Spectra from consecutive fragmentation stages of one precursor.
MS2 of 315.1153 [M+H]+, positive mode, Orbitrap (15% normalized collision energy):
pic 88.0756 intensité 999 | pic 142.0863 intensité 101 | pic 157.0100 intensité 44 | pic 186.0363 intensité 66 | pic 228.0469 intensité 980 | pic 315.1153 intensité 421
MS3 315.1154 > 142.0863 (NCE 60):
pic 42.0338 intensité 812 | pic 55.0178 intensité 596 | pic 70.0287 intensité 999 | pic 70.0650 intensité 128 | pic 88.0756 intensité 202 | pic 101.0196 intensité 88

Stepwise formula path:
C14H17F2N2O4+ -(C7H5F2NO2)-> C7H12NO2+
Formula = C14H16F2N2O4
Smiles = O=C(NCCC(=O)N1CCOCC1)c1c(F)ccc(O)c1F
